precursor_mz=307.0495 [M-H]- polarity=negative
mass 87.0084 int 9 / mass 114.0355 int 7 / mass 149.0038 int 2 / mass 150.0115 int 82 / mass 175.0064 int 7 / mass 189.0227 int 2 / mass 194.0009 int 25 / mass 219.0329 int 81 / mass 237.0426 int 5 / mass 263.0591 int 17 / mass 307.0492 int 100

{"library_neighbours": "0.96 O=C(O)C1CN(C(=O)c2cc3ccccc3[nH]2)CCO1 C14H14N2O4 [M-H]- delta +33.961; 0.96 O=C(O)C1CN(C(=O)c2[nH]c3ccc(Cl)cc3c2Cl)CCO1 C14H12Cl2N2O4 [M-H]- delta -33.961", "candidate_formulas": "C13H5FN8O (-0.8 ppm), C14H13ClN2O4 (+1.3 ppm), C12H15ClF2N2OS (+2.0 ppm), C7H15F3N4O2S2 (-6.7 ppm); 79 CHNOPSFCl formulas within 10 ppm", "formula": "C14H13ClN2O4", "fragments": "263.0591 C13H12ClN2O2-; 219.0329 C11H8ClN2O-; 150.0115 C8H5ClN-", "neutral_losses": "CO2 (carbon dioxide) to 263.0591", "groups": "carboxylic acid, amide, benzene ring, indole, morpholine, aryl chloride", "smiles": "O=C(O)C1CN(C(=O)c2cc3cc(Cl)ccc3[nH]2)CCO1", "name": "4-(5-chloro-1H-indole-2-carbonyl)morpholine-2-carboxylic acid", "instrument": "Bruker timsTOF Pro 2", "collision_energy": "20/40/60 eV combined", "ccs": "167.2"}
